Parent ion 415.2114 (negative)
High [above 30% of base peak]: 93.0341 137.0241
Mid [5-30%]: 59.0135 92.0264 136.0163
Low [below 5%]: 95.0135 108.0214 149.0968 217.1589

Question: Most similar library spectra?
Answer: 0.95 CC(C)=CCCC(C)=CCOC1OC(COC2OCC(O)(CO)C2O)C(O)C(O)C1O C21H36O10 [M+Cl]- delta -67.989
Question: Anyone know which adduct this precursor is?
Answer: [M-H]-
Question: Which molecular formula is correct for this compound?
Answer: C24H32O6
Question: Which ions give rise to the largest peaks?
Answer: 137.0241 C7H5O3-, 136.0163 C7H4O3-, 93.0341 C6H5O-, 92.0264 C6H4O-, 59.0135 C2H3O2-
Question: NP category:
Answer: Terpenoids > Sesquiterpenoids > Daucane sesquiterpenoids
Question: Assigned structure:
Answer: CC(=O)OC1CC(O)(C(C)C)C2C(OC(=O)c3ccc(O)cc3)CC(C)=CCC12C
Question: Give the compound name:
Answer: 8-Daucene-2,4,6-triol, O-(4-Hydroxybenzoyl), 2-Ac
Question: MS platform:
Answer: Orbitrap ID-X
Question: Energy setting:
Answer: 60% (normalized)
